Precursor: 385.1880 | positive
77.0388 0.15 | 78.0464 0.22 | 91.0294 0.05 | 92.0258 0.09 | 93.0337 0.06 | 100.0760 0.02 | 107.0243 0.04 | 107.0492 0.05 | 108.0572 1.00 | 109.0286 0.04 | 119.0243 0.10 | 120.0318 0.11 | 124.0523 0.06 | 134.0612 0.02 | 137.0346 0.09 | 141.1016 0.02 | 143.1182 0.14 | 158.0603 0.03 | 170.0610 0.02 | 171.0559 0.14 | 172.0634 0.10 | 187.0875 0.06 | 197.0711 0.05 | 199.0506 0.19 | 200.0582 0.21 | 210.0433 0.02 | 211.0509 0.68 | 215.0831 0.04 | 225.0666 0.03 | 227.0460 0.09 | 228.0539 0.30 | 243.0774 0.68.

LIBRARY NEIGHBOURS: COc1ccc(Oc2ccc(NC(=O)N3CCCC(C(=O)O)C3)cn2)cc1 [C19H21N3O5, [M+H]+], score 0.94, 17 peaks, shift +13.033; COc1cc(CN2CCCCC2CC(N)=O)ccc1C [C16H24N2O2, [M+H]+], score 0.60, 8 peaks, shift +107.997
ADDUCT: [M+H]+
CANDIDATE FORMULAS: C20H24N4O4 (+2.5 ppm), C16H30ClFN2O5 (-5.2 ppm), C15H24F4N4O3 (+5.9 ppm), C13H21FN10O3 (+6.5 ppm); 82 CHNOPSFCl formulas within 10 ppm
FORMULA: C20H24N4O4
FRAGMENTS: 243.0774 C13H11N2O3+; 211.0509 C12H7N2O2+; 200.0582 C11H8N2O2+; 108.0572 C5H6N3+; 78.0464 C6H6+
SMILES: COc1ccc(Oc2ccc(NC(=O)N3CCN4CCOCC4C3)cn2)cc1
INSTRUMENT: Bruker timsTOF Pro 2
COLLISION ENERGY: 60 eV
CCS: 204.2
